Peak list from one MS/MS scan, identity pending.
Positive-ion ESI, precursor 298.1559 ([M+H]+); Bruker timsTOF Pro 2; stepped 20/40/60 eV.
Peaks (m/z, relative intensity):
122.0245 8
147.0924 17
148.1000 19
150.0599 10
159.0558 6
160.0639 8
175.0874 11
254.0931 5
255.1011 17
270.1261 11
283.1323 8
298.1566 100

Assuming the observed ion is [M+H]+, M is 298.1559 - 1.0073 = 297.1486 Da.
We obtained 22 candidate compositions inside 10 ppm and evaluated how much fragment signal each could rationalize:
C14H20FN3O3 -0.8 ppm, 77%
C8H21FN7O2P +2.6 ppm, 94%
C17H19N3O2 +3.0 ppm, 92%
C12H20ClN7 +5.9 ppm, 76%
C10H16FN9O +8.2 ppm, 85%
Rather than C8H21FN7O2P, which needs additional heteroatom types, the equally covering C17H19N3O2 is selected (+3.0 ppm, RDBE 10).
Fragment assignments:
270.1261 C15H16N3O2+, loss of ethylene (C2H4)
255.1011 C14H13N3O2+, loss of C3H7
175.0874 C10H11N2O+, loss of C7H9NO
148.1000 C9H12N2+, loss of C8H8NO2
147.0924 C9H11N2+, loss of C8H9NO2
Candidate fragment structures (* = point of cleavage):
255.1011 *C(*)c1nc(C(=O)Nc2ccc3c(c2)N(C)CC3)co1
175.0874 *C(=O)Nc1ccc2c(c1)N(C)CC2
148.1000 *Nc1ccc2c(c1)N(C)CC2
147.0924 *Nc1ccc2c(c1)N(C)CC2
All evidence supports C17H19N3O2 with the connectivity CN1CCc2ccc(NC(=O)c3coc(C4CCC4)n3)cc21.
